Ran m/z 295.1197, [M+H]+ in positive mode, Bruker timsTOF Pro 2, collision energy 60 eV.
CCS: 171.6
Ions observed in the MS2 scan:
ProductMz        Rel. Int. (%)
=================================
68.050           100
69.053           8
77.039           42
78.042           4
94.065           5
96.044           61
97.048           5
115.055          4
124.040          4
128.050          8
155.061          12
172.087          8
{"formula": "C16H14N4O2", "smiles": "Cc1nc(C)c(C(=O)Nc2ccc(-c3ccccc3)nn2)o1"}
